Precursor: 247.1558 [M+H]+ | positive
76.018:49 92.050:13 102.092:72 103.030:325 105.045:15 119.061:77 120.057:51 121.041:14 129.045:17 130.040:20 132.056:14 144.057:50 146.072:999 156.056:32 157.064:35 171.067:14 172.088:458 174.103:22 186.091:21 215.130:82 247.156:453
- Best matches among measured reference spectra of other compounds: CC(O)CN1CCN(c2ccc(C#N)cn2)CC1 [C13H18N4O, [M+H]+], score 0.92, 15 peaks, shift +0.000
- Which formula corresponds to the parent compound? C13H18N4O
- Write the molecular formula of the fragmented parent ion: C13H19N4O+
- Interpreted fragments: 215.130 C12H15N4+, 172.088 C10H10N3+, 146.072 C8H8N3+, 144.057 C8H6N3+, 120.057 C6H6N3+, 119.061 C7H7N2+, 103.030 C6H3N2+, 102.092 C5H12NO+
- Structure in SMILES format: COCCN1CCN(c2ccc(C#N)cn2)CC1
- Which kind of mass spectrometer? Bruker timsTOF Pro 2
- Energy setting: stepped 20/40/60 eV
- Collision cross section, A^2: 162.8
